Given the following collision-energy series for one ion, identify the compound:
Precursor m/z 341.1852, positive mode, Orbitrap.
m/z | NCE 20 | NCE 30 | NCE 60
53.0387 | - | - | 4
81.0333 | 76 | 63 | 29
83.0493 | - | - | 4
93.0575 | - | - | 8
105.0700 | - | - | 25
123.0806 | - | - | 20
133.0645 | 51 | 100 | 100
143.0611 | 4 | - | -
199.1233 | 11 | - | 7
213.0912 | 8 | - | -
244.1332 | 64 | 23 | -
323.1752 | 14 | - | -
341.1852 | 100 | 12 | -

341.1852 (C20H25N2O3+) is most intense at low collision energy but is overtaken by 133.0645 (C9H9O+) at high collision energy.
What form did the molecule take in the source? [M+H]+. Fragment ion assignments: 323.1752 C20H23N2O2+; 244.1332 C15H18NO2+; 199.1233 C13H15N2+; 133.0645 C9H9O+; 105.0700 C8H9+; 81.0333 C5H5O+. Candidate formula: C20H24N2O3. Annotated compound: 1-(3,5-DIMETHYLBENZOYL)-N-[(FURAN-2-YL)METHYL]PIPERIDINE-3-CARBOXAMIDE. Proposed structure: Cc1cc(C)cc(C(=O)N2CCCC(C(=O)NCc3ccco3)C2)c1.
